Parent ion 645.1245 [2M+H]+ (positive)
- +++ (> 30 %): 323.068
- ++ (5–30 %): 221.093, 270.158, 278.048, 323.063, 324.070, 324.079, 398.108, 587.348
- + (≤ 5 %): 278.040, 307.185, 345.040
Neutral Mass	322.0599
Formula	C12H13F3N2O3S
Precursor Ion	C24H27F6N4O6S2+
Instrument	Bruker timsTOF Pro 2
Collision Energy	20 eV
